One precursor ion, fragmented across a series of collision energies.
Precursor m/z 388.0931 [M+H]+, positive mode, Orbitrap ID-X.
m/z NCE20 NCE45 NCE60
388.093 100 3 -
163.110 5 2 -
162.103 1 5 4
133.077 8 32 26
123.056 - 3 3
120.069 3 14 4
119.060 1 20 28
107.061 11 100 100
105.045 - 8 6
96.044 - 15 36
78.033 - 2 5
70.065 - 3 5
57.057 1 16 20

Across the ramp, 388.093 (C16H17F3N3O3S+) is the base peak at the low end and 107.061 (C6H7N2+) at the high end.
Q: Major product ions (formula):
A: 133.077 C8H9N2+; 120.069 C7H8N2+; 119.060 C7H7N2+; 107.061 C6H7N2+; 57.057 C3H7N+
Q: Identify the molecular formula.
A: C16H16F3N3O3S
Q: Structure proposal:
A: CN(C1CN(c2ccccn2)C1)S(=O)(=O)c1ccccc1OC(F)(F)F
